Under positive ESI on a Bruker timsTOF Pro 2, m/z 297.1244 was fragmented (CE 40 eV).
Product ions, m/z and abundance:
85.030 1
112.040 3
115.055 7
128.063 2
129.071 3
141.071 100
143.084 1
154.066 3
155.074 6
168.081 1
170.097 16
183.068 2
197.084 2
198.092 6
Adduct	[M+H]+
Neutral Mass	296.1161
Candidate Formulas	C10H22ClN4O2P (+0.8 ppm), C16H21ClO3 (-2.7 ppm), C17H16N2O3 (+3.5 ppm), C9H17F5N2O3 (+4.0 ppm), C10H13FN8O2 (+8.7 ppm); 33 CHNOPSFCl formulas within 10 ppm
Formula	C17H16N2O3
Smiles	Cc1cc(OCC(=O)N(C)c2cccc3ccccc23)no1
Name	N-methyl-2-[(5-methyl-1,2-oxazol-3-yl)oxy]-N-(naphthalen-1-yl)acetamide
